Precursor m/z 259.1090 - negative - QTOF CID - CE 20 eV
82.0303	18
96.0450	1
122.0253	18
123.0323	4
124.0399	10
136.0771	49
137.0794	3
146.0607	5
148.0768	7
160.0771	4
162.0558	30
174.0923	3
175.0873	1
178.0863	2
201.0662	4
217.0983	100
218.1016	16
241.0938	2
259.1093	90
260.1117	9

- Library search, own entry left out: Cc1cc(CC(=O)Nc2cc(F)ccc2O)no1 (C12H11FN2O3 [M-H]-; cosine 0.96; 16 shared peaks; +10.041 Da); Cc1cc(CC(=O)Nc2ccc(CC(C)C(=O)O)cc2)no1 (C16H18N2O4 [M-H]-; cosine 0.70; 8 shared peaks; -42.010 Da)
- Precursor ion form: [M-H]-
- Candidate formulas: C14H16N2O3 (+0.7 ppm), C7H13FN8O2 (+6.6 ppm), C8H18F2N2O5 (-8.1 ppm), C14H16F4 (-9.8 ppm); 18 CHNOPSFCl formulas within 10 ppm
- Formula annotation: C14H16N2O3
- What's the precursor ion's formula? C14H15N2O3-
- Assign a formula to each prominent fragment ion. 217.0983 C12H13N2O2-, 162.0558 C9H8NO2-, 136.0771 C8H10NO-, 122.0253 C6H4NO2-, 82.0303 C4H4NO-
- Substructures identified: amide, phenol, benzene ring
- In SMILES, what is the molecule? CCc1ccc(O)c(NC(=O)Cc2cc(C)on2)c1
- Proper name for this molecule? N-(5-ethyl-2-hydroxyphenyl)-2-(5-methyl-1,2-oxazol-3-yl)acetamide
